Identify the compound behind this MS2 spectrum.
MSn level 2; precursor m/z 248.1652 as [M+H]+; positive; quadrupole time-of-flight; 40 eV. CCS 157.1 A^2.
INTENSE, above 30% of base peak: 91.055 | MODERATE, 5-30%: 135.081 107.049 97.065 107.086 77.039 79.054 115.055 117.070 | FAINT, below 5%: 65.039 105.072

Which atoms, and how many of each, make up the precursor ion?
C15H22NO2+
What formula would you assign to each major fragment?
135.081 C9H11O+, 107.086 C8H11+, 107.049 C7H7O+, 97.065 C6H9O+, 91.055 C7H7+
Peak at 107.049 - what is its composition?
C7H7O+
Product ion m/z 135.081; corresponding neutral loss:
C6H11NO
Chemical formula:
C15H21NO2
What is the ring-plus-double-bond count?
6
Annotated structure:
CCOc1ccccc1CNC(=O)C1CC1(C)C
